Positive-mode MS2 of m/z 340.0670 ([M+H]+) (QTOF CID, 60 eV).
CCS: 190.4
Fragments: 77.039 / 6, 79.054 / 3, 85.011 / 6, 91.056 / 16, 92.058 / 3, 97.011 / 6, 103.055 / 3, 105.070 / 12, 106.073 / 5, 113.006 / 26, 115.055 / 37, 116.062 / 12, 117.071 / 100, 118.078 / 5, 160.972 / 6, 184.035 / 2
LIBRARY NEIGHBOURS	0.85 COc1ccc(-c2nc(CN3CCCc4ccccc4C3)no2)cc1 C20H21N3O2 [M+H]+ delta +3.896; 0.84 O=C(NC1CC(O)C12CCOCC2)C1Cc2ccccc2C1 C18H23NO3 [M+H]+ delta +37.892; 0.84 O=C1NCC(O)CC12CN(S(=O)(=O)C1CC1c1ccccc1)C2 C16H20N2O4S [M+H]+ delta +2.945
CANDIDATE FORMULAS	C15H17NO4S2 (-0.5 ppm), C7H19ClFN5O3S2 (-1.4 ppm), C9H13F4NO8 (+5.9 ppm), C11H17NO9S (-7.9 ppm); 96 CHNOPSFCl formulas within 10 ppm
FORMULA	C15H17NO4S2
FRAGMENTS	160.972 C5H5O2S2+, 117.071 C9H9+, 116.062 C9H8+, 115.055 C9H7+, 105.070 C8H9+, 97.011 C5H5S+, 91.056 C7H7+, 85.011 C4H5S+
SMILES	c1(S(=O)(=O)NCCc2ccc(CC(=O)O)cc2)ccc(C)s1
